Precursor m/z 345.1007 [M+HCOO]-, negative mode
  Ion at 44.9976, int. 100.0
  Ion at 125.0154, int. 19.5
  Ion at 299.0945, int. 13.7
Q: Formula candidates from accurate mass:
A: C11H18F2O7 (+1.5 ppm), C17H17ClN2O (-1.5 ppm), C13H18FN2O3P (-4.7 ppm); 18 CHNOPSFCl formulas within 5 ppm
Q: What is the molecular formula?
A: C17H17ClN2O
Q: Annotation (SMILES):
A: O=C(Cc1ccc(Cl)cc1)NCc1cncc(C2CC2)c1
Q: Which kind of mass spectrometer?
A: Orbitrap ID-X
Q: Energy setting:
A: NCE 20
